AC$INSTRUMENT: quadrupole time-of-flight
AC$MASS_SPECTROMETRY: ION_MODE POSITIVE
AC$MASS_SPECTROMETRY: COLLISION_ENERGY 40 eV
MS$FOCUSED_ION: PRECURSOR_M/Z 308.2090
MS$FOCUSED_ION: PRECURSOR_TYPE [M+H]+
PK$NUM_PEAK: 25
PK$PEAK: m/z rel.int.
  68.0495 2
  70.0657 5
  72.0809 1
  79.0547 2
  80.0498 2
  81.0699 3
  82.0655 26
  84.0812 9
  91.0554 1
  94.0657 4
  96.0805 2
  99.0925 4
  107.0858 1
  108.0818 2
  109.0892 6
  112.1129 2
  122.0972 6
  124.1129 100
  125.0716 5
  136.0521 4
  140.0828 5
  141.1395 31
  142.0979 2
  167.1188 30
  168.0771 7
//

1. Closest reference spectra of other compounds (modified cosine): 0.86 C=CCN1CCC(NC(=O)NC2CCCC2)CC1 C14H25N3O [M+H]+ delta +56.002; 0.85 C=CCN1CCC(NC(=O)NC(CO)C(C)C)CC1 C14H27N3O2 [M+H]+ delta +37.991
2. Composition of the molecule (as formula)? C15H25N5O2
3. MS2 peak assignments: 168.0771 C7H10N3O2+; 167.1188 C9H15N2O+; 141.1395 C8H17N2+; 124.1129 C8H14N+; 122.0972 C8H12N+; 109.0892 C7H11N+; 84.0812 C5H10N+; 82.0655 C5H8N+
4. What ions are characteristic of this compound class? 70.0657 = pyrrolinium (proline/pyrrolidine immonium)
5. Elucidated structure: COCCn1cc(NC(=O)NC2CN(C3CC3)CC2C)cn1
